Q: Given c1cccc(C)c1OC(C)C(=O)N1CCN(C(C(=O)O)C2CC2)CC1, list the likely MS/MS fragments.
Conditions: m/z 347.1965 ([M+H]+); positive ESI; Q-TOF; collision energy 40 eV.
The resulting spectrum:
**>30%** 135.0809 [C9H11O+],91.0544 [C7H7+],139.1236 [C8H15N2+]
**5-30%** 96.0812 [C6H10N+],112.0998 [C6H12N2+],107.0861 [C8H11+],211.1441 [C11H19N2O2+],128.0712 [C6H10NO2+],84.0681 [C4H8N2+],113.1073 [C6H13N2+],87.0914 [C4H11N2+],82.0655 [C5H8N+],195.1500 [C11H19N2O+],185.1292 [C9H17N2O2+],126.0920 [C7H12NO+],85.0763 [C4H9N2+]
